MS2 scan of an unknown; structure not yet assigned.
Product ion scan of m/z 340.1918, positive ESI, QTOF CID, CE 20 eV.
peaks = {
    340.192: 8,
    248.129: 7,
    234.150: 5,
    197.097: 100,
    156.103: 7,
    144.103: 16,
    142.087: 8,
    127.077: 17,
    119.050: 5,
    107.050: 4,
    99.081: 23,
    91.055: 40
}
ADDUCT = [M+H]+
PRECURSOR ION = C21H26NO3+
FORMULA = C21H25NO3
SMILES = CC1(C(=O)NCc2ccccc2OCc2ccccc2)CCOCC1
NAME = N-{[2-(benzyloxy)phenyl]methyl}-4-methyloxane-4-carboxamide
